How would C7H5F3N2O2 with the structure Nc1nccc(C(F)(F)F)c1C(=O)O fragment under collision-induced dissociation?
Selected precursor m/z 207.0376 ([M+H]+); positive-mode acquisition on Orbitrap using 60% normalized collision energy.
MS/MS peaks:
Strong (above 30% of base peak)	141.026
Medium (5-30%)	89.019 132.025 134.021 189.027
Weak (below 5%)	64.018 107.010 114.015 139.030 167.025
